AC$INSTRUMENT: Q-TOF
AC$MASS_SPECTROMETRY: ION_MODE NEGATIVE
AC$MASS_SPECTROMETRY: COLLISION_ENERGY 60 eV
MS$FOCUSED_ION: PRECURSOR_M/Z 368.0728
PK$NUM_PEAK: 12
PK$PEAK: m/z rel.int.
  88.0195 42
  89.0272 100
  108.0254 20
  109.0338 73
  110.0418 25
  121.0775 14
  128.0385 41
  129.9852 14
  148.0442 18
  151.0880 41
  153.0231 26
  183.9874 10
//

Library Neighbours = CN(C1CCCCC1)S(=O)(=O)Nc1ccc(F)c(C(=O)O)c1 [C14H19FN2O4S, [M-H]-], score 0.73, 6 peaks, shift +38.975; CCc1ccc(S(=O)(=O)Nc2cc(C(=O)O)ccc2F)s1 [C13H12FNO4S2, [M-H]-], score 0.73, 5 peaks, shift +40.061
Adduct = [M-H]-
Formula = C15H16FN3O5S
Smiles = O=C(O)c1ccc(NS(=O)(=O)c2cnn(C3CCOCC3)c2)cc1F
